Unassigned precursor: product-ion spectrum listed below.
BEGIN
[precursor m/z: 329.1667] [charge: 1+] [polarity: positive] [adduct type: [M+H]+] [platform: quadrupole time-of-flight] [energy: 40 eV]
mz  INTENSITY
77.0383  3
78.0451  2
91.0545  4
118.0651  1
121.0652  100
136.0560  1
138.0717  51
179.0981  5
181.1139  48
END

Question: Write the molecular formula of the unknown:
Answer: C19H21FN2O2
Question: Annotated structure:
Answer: C1CN(C(=O)Cc2ccc(OC)cc2)CCN1c1ccccc1F
Question: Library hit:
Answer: 1-[4-(2-fluorophenyl)piperazin-1-yl]-2-(4-methoxyphenyl)ethan-1-one
